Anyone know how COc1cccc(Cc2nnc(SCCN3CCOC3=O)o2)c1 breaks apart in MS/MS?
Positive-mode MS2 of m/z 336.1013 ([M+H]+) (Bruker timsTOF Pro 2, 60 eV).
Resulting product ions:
strong (>30%): 70.0653 [C4H8N+] 114.0554 [C5H8NO2+]
medium (5-30%): 91.0547 [C7H7+] 121.0654 [C8H9O+]
weak (<5%): 68.0492 [C4H6N+]
Collision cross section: 180.7
